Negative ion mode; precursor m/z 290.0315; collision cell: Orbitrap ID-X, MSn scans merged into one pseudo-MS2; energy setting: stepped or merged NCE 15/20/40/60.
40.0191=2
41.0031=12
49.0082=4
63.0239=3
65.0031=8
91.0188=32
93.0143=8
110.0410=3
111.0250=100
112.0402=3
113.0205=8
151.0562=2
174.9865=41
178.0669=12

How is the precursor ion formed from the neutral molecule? [M-H]-. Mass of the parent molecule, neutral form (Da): 291.0377. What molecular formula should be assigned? C11H11F2NO4S. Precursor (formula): C11H10F2NO4S-. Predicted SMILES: O=C(O)C1CCCN1S(=O)(=O)c1c(F)cccc1F.
